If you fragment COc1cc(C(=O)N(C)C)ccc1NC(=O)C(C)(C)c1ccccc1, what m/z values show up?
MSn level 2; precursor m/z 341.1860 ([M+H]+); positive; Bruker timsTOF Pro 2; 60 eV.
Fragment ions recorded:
peakList <- data.frame(peak_mz = c(91.055, 119.086, 72.045, 150.055, 122.060, 77.039, 79.055),
  abundance = c(100, 24, 18, 8, 6, 5, 4),
  ann = c("C7H7+", "C9H11+", "C3H6NO+", "C8H8NO2+", "C7H8NO+", "C6H5+", "C6H7+"))
